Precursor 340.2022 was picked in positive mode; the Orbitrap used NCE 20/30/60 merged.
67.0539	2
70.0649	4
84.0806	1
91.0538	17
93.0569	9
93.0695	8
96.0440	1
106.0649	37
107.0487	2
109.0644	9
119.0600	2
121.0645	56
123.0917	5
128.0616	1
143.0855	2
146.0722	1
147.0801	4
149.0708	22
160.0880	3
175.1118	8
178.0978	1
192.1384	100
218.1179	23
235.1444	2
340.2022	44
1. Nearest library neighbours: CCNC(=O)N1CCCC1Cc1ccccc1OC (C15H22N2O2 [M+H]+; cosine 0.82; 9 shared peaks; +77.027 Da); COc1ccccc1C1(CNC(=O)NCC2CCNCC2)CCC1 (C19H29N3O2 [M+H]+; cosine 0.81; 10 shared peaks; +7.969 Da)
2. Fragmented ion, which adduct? [M+H]+
3. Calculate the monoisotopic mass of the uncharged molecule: 339.1947
4. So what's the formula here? C20H25N3O2
5. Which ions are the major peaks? 218.1179 C13H16NO2+; 192.1384 C12H18NO+; 149.0708 C8H9N2O+; 121.0645 C8H9O+; 106.0649 C7H8N+
6. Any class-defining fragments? 91.0538 = benzyl/tropylium
7. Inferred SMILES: c1ccc(CC2CCCN2C(=O)NCCc2cccnc2)c(OC)c1
8. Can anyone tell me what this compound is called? 2-[(2-methoxyphenyl)methyl]-N-[2-(pyridin-3-yl)ethyl]pyrrolidine-1-carboxamide
